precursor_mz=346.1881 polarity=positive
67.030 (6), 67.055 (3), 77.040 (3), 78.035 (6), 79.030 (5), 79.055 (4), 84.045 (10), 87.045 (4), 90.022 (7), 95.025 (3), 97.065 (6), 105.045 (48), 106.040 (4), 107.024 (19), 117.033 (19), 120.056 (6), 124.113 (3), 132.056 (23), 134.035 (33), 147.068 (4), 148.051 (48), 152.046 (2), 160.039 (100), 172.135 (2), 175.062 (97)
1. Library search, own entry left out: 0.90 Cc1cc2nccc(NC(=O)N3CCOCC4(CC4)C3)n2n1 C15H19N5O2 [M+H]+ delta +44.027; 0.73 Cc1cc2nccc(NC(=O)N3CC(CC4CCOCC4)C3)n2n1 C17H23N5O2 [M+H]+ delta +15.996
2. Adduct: [M+H]+
3. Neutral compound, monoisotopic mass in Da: 345.1801
4. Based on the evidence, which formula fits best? C17H23N5O3
5. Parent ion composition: C17H24N5O3+
6. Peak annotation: 175.062 C8H7N4O+; 132.056 C7H6N3+; 84.045 C4H6NO+
7. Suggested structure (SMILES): Cc1cc2nccc(NC(=O)N3CC(C)OC4(CCOCC4)C3)n2n1
8. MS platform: Bruker timsTOF Pro 2
9. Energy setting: 60 eV
10. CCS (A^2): 186.7
